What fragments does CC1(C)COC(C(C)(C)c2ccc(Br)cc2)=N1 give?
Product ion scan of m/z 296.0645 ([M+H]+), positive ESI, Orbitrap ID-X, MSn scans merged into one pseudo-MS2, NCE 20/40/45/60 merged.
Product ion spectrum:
296.0645 100 C14H19BrNO+
242.0173 5 C10H13BrNO+
196.9959 44 C9H10Br+
168.9646 38
118.0776 21 C9H10+
117.0698 33 C9H9+
115.0541 9 C9H7+
100.0754 6 C5H10NO+
91.0541 12 C7H7+
90.0463 20 C7H6+
89.0385 18
55.0541 10 C4H7+
